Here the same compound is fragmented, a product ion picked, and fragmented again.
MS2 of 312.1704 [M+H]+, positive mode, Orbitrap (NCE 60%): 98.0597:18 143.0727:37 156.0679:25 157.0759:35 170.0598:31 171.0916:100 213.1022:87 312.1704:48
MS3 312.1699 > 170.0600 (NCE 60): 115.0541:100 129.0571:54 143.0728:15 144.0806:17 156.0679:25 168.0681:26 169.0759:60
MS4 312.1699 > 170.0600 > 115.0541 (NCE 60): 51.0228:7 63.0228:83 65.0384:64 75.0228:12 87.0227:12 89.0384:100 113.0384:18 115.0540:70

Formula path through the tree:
C18H22N3O2+ -(C7H14N2O)-> C11H8NO+ -(C2HNO)-> C9H7+
From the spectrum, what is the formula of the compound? C18H21N3O2
2D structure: O=C(C1CN(c2ccnc3ccccc23)CCO1)N1CCCC1
